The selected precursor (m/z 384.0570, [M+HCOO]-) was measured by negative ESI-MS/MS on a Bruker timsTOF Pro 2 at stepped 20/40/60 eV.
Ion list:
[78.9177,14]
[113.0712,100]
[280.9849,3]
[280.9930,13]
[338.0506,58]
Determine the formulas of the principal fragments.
338.0506 C14H17BrN3O2-; 280.9930 C11H10BrN2O2-; 113.0712 C5H9N2O-; 78.9177 Br-
Characteristic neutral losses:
CH2O2 (formic acid from the adduct) to 338.0506
Any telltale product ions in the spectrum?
78.9177 = bromide
What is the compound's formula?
C14H18BrN3O2
Molecular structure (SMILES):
C=CCNC(=O)CNC(=O)NCc1cccc(C)c1Br
